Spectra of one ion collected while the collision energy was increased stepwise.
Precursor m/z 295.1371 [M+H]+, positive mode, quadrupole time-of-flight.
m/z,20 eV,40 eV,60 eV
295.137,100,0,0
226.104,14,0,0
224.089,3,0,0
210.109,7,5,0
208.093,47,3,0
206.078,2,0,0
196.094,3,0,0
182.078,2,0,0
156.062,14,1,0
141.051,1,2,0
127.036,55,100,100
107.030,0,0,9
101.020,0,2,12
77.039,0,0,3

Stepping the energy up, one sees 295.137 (C14H17F2N4O+) lose its lead to 127.036 (C7H5F2+).
- What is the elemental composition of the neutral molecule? C14H16F2N4O
- Best-matching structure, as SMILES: OC1(Cn2ccnn2)CCN(Cc2c(F)cccc2F)C1
- Name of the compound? 1-[(2,6-difluorophenyl)methyl]-3-[(1H-1,2,3-triazol-1-yl)methyl]pyrrolidin-3-ol
